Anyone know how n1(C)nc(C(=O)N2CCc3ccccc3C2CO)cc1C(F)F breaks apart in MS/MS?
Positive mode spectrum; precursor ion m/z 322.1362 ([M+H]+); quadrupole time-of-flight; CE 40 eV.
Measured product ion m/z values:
91.0546 0.033 [C7H7+]
117.0698 0.042 [C9H9+]
119.0857 0.100 [C9H11+]
128.0625 0.028
129.0700 0.090 [C10H9+]
146.0964 0.032 [C10H12N+]
159.0370 1.000 [C6H5F2N2O+]
211.0160 0.077
213.0135 0.031
Collision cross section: 171.8
